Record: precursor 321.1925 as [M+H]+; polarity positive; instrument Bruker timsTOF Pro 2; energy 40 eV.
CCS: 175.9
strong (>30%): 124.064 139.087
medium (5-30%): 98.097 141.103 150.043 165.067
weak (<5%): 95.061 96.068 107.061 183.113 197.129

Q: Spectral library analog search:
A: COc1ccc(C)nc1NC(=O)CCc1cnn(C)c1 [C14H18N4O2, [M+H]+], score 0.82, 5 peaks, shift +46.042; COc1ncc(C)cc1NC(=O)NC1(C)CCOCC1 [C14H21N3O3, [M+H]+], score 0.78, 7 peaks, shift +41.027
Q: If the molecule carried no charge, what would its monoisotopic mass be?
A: 320.1848
Q: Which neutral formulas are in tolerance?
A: C9H24N10OS (-0.9 ppm), C16H24N4O3 (+1.2 ppm), C14H26F2N4S (+1.9 ppm), C10H25N8O2P (+4.4 ppm), C16H24F4N2 (-7.3 ppm); 19 CHNOPSFCl formulas within 10 ppm
Q: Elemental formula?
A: C16H24N4O3
Q: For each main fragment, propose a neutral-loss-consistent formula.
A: 165.067 C8H9N2O2+; 141.103 C7H13N2O+; 139.087 C7H11N2O+; 124.064 C6H8N2O+; 98.097 C6H12N+
Q: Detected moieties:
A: amide, methoxy, urea, pyridine, piperidine
Q: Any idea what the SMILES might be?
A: c1(OC)ncc(C)cc1NC(=O)NCC1CCN(C(C)=O)CC1
